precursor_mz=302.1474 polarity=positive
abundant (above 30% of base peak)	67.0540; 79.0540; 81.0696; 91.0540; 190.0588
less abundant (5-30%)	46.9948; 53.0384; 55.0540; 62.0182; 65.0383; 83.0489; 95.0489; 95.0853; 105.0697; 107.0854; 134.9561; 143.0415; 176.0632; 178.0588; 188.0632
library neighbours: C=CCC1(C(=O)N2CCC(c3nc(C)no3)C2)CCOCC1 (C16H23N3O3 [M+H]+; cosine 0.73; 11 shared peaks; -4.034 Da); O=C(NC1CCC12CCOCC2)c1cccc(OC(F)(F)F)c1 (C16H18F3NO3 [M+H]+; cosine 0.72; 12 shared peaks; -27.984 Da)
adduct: [M+H]+
neutral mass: 301.1402
candidate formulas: C14H18F3N3O (-0.2 ppm), C9H24FN5OS2 (-1.7 ppm), C9H16FN9O2 (-3.2 ppm), C17H17F2N3 (+3.6 ppm); 16 CHNOPSFCl formulas within 5 ppm
formula: C14H18F3N3O
groups: pyrrolidine; pyrimidine; trifluoromethyl
smiles: c1c(C)nc(N2CCCC23CCOCC3)nc1C(F)(F)F
instrument: Orbitrap ID-X
collision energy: NCE 60%
